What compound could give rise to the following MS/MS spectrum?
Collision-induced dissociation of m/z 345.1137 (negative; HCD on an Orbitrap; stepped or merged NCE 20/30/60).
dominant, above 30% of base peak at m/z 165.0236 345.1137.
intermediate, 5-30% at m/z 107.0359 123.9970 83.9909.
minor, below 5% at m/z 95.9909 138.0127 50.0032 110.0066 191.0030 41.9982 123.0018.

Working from [M-H]-: M = 345.1137 + 1.0073 = 346.1210 Da.
Formula: C15H18N6O2S, -0.6 ppm, RDBE 10 (one of 42 candidates at 5 ppm).
Top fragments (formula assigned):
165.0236 C6H5N4S-, loss of C9H12N2O2
107.0359 C4H3N4-, loss of C11H14N2O2S
83.9909 C3H2NS-, loss of C12H15N5O2
Substructures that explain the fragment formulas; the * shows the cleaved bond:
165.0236 *Nc1cn[nH]c1-c1nccs1
83.9909 *c1nccs1
Correct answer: n1ccsc1-c1[nH]ncc1NC(=O)NC1CCC(=O)NC12CCC2 with formula C15H18N6O2S
